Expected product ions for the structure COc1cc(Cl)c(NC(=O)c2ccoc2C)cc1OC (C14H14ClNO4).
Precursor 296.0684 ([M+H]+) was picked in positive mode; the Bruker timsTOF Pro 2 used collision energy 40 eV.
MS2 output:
# small peaks (up to 5%)
186.032 159.021
# mid-size peaks (5 to 30%)
152.071 125.061
# big peaks (over 30%)
109.029
Ion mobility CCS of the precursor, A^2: 164.9
